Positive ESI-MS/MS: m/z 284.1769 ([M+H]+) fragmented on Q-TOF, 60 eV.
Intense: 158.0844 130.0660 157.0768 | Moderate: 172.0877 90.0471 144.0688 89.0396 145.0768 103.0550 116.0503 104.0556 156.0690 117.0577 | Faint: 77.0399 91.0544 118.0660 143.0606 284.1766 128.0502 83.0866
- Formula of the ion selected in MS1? C17H22N3O+
- Going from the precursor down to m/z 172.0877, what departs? C7H12O
- Formula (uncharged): C17H21N3O
- Give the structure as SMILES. O=C(NCc1ccc(-n2ccnc2)cc1)C1CCCCC1
